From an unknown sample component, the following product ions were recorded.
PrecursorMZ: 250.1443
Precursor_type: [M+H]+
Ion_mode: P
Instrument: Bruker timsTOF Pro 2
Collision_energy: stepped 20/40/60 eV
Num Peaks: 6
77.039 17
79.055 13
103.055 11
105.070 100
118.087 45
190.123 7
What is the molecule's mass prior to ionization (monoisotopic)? 249.1365
Proposed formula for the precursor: C14H20NO3+
Base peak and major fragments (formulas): 118.087 C5H12NO2+, 105.070 C8H9+, 77.039 C6H5+
m/z 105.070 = C8H9+
If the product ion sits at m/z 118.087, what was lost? C9H8O
Telltale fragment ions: 77.039 = phenyl
Write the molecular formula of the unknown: C14H19NO3
Ring/double-bond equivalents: 6
Substructures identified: ester; amide; methoxy; benzene ring
Which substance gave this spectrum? methyl 2-methyl-2-[2-(2-methylphenyl)acetamido]propanoate
What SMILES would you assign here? COC(=O)C(C)(C)NC(=O)Cc1ccccc1C
